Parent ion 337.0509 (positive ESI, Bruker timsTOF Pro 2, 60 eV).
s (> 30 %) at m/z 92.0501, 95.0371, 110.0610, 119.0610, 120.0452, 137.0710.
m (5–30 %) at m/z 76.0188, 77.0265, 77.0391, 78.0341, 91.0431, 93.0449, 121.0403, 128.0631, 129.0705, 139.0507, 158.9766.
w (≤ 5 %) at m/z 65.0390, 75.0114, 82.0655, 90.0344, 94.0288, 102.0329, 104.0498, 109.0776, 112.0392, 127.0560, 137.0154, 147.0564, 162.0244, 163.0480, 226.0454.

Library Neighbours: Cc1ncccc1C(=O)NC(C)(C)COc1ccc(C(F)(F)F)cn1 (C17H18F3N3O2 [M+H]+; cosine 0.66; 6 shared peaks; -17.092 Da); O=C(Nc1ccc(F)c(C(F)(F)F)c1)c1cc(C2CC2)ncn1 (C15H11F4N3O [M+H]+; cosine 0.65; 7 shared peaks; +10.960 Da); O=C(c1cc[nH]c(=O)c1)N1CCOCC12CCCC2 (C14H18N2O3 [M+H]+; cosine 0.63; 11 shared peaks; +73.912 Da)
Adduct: [M+H]+
Neutral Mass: 336.0432
Formula: C16H14Cl2N2O2
Groups: amide; benzene ring; pyridine; aryl chloride
Smiles: O=C(NC1CC(c2ccc(Cl)c(Cl)c2)C1)c1cc[nH]c(=O)c1
